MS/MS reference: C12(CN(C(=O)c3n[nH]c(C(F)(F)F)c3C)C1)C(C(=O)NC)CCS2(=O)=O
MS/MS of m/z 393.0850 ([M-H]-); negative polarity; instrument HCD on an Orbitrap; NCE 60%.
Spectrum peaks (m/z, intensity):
41.9981:244 63.9620:117 68.9952:113 76.0000:130 79.0297:801 109.0203:88 129.0265:434 149.0327:999 176.0199:56 192.0384:111 204.0390:61
